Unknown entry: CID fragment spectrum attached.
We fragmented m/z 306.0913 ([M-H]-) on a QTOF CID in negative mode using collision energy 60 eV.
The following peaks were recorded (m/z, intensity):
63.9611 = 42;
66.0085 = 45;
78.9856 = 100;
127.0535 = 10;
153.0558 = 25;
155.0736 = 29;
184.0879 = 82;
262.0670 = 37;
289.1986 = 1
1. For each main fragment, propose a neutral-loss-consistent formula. 262.0670 C12H12N3O2S-, 184.0879 C11H10N3-, 78.9856 CH3O2S-, 66.0085 C2N3-, 63.9611 O2S-
2. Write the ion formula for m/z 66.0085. C2N3-
3. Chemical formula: C14H17N3O3S
4. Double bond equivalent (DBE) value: 8
5. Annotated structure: CC(O)CS(=O)(=O)c1nc(-c2ccc3c(c2)CCC3)n[nH]1
